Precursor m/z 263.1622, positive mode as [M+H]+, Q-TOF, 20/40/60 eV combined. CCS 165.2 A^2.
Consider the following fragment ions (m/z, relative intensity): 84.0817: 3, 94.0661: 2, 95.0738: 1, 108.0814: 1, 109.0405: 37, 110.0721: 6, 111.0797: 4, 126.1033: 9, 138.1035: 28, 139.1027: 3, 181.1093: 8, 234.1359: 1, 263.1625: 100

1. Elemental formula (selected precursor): C12H19N6O+
2. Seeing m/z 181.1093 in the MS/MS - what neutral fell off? C4H6N2
3. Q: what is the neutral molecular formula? C12H18N6O
4. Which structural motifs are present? amide, pyrazole
5. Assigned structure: CC(C)c1nnc(CNC(=O)c2ccnn2C)n1C
